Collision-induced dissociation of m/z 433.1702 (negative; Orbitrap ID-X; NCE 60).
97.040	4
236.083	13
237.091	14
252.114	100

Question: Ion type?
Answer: [M-H]-
Question: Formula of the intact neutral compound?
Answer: C24H26N4O2S
Question: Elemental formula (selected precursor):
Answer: C24H25N4O2S-
Question: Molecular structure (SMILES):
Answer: CC(C)c1ccc(-c2cc3c(=O)n(CCC(=O)NCCc4cccs4)ccn3n2)cc1
